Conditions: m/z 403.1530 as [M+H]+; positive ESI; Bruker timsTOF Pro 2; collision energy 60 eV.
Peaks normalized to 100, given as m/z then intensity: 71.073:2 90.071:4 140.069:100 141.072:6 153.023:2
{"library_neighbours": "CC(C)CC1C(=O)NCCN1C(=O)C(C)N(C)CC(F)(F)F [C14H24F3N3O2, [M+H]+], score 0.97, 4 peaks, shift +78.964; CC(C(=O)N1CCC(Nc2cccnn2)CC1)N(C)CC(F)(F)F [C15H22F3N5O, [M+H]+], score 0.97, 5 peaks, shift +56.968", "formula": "C16H21F3N6OS", "precursor_ion": "C16H22F3N6OS+", "fragments": "140.069 C5H9F3N+", "rdbe": "8", "smiles": "CC(C(=O)NCC1CC(Nc2ncnc3scnc23)C1)N(C)CC(F)(F)F"}
